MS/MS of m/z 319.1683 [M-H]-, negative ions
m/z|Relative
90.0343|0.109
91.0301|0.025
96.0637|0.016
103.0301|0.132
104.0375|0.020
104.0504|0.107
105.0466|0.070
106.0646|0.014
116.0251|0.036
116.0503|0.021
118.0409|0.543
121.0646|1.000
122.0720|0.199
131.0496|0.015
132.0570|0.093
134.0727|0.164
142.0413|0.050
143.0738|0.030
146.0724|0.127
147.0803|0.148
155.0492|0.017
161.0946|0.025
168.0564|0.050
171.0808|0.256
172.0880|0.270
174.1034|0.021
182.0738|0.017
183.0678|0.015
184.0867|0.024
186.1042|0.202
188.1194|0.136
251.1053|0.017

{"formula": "C18H20N6", "fragments": "186.1042 C11H12N3-, 172.0880 C10H10N3-, 171.0808 C10H9N3-, 121.0646 C6H7N3-, 118.0409 C6H4N3-", "smiles": "N#Cc1ncccc1N1CC(c2nc(C3CC3)n[nH]2)C(C2CC2)C1", "name": "3-[(3R,4R)-3-cyclopropyl-4-(3-cyclopropyl-1H-1,2,4-triazol-5-yl)pyrrolidin-1-yl]pyridine-2-carbonitrile", "instrument": "Bruker timsTOF Pro 2", "collision_energy": "60 eV", "ccs": "184.3"}
